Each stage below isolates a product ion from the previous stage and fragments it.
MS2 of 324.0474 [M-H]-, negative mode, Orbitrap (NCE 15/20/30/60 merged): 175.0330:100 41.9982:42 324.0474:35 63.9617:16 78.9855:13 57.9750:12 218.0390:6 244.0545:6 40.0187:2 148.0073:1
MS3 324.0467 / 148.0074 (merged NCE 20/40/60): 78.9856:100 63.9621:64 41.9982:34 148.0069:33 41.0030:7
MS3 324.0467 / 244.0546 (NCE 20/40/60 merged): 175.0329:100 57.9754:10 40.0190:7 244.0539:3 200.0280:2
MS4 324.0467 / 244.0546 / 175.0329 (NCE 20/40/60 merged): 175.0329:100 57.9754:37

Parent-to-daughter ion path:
C13H14N3O3S2-, minus C9H8N2S gives C4H6NO3S-
C13H14N3O3S2-, minus CH4O2S gives C12H10N3OS-, minus C3H3NO gives C9H7N2S-
What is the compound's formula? C13H15N3O3S2
Can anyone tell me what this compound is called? 3-(2-methanesulfonylethyl)-1-(3-phenyl-1,2-thiazol-5-yl)urea
What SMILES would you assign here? CS(=O)(=O)CCNC(=O)Nc1cc(-c2ccccc2)ns1
